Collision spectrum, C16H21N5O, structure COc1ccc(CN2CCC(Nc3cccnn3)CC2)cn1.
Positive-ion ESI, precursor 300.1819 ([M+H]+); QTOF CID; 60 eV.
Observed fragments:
122.0605 <1.00>
94.0652 <0.62>
93.0577 <0.12>
78.0342 <0.07>
92.0497 <0.05>
77.0386 <0.03>
79.0180 <0.02>
67.0544 <0.02>
CCS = 170.2
